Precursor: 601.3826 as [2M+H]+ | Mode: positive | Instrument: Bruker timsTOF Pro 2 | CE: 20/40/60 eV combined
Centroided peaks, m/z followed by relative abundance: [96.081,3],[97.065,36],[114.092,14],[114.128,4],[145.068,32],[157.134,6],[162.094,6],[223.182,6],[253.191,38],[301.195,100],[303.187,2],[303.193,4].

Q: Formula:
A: C15H28N2O2S
Q: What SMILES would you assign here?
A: CSC1(CNC(=O)NCC2(C)CCCC2)CCOCC1
